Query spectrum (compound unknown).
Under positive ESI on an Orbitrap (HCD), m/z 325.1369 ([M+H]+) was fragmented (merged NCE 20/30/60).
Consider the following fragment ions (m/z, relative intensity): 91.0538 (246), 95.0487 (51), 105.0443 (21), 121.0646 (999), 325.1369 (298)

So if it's [M+H]+, the molecule itself is 325.1369 - 1.0073 = 324.1296 Da.
Mass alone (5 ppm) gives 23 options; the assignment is C19H20N2OS, error 0.0 ppm, RDBE 11.
Assigned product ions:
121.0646 C8H9O+, loss of C11H12N2S
95.0487 C6H7O+, loss of C13H14N2S
91.0538 C7H7+, loss of C12H14N2OS; benzyl/tropylium
The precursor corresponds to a C19H20N2OS species with structure COc1ccccc1CSc1nc2c(cc1C#N)CCCCC2.
